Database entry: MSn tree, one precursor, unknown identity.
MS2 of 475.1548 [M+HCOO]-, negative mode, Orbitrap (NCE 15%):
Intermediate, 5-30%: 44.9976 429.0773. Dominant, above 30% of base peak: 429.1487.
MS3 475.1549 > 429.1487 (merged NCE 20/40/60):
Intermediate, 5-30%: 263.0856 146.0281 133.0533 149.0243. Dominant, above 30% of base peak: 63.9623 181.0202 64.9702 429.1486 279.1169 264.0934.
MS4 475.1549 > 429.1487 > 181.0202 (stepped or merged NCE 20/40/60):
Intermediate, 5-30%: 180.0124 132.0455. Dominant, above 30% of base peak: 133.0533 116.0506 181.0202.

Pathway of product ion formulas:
C23H27N2O7S- -(CH2O2)-> C22H25N2O5S- -(C14H18NO3)-> C8H7NO2S-
So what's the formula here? C22H26N2O5S
Top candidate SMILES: S(=O)(=O)(NC1CCCC1)c1ccc2c(c1)CCN2C(=O)c1ccc(OC)cc1OC
